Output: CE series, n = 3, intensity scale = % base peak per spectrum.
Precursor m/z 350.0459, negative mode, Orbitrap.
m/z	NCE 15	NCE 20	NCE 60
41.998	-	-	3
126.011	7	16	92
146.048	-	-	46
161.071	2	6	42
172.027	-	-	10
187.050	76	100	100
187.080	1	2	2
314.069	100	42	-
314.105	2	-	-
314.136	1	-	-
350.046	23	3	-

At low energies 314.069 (C16H13ClN3O2-) dominates the spectrum; 187.050 (C10H7N2O2-) does so at high energies.
- Identify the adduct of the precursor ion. [M+Cl]-
- Annotated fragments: 314.069 C16H13ClN3O2-; 187.050 C10H7N2O2-
- Formula: C16H14ClN3O2
- Resolved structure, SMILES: CN1C(=O)Cc2cc(NC(=O)Nc3cccc(Cl)c3)ccc21
